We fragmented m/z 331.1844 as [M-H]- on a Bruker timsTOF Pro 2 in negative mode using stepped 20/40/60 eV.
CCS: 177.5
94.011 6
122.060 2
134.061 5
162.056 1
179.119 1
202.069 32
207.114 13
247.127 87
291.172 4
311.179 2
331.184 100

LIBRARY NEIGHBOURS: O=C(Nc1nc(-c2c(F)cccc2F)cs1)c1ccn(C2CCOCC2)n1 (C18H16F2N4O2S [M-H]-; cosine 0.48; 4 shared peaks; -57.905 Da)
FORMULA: C16H26F2N2O3
PRECURSOR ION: C16H25F2N2O3-
FRAGMENTS: 247.127 C11H17F2N2O2-, 207.114 C11H15N2O2-, 202.069 C9H10F2NO2-, 134.061 C8H8NO-, 94.011 C2H2F2NO-
GROUPS: amide, alcohol
SMILES: CN(C)C(=O)C1CCCC(NC(=O)C(F)(F)C2(O)CCCC2)C1
